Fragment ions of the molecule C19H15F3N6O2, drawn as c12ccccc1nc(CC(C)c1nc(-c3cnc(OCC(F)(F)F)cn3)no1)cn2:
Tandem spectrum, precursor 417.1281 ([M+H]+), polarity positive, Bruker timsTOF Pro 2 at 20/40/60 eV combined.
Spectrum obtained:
102.0344 5
129.0455 15
130.0443 2
143.0610 21
144.0699 5
145.0765 4
156.0688 3
168.0687 2
169.0765 14
171.0924 100
197.0717 9
199.0872 19
204.0385 4
417.1293 69
Collision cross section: 195.4
